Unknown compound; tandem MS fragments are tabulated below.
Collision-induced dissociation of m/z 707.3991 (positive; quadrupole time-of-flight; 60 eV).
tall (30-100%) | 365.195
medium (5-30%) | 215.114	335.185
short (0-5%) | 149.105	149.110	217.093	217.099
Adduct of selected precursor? [2M+Na]+
Which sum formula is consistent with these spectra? C19H26N4O2
Enter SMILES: C1C(N(CC)C(=O)c2c(C)ccn2C)CN1C(=O)c1c(C)ccn1C
Which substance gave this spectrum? N-[1-(1,3-dimethyl-1H-pyrrole-2-carbonyl)azetidin-3-yl]-N-ethyl-1,3-dimethyl-1H-pyrrole-2-carboxamide
